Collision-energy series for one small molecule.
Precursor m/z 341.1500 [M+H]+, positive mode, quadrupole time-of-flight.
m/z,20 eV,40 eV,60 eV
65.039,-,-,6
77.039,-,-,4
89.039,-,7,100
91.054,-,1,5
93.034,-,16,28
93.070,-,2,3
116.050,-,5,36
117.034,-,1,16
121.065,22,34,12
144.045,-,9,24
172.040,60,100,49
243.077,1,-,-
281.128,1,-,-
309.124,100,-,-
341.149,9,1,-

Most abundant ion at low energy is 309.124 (C18H17N2O3+); at high energy it is 89.039 (C7H5+).
fragments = 309.124 C18H17N2O3+; 172.040 C10H6NO2+; 144.045 C9H6NO+; 121.065 C8H9O+; 117.034 C8H5O+; 116.050 C8H6N+; 93.034 C6H5O+; 89.039 C7H5+
formula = C19H20N2O4
smiles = COC(=O)C1C2CCC(C2)C1NC(=O)c1ccc(-c2cnco2)cc1
